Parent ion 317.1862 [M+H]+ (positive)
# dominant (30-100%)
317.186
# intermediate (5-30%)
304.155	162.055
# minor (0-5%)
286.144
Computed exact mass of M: 316.1787
Write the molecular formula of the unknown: C18H24N2O3
Structure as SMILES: CNC(=O)c1cccc(C(=O)N2CCC(C3CCOCC3)C2)c1
MS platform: Orbitrap ID-X
CE: 15% (normalized)
